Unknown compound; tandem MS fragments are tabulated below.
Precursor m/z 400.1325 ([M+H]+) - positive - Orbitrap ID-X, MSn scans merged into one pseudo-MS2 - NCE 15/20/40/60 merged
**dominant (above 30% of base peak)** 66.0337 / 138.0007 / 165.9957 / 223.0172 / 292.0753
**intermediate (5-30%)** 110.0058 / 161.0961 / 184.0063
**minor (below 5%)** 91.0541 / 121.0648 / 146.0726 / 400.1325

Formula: C20H21N3O4S
Smiles: COc1ccc(C2CCCN2C(=O)c2cc3c(=O)n(C)c(=O)n(C)c3s2)cc1
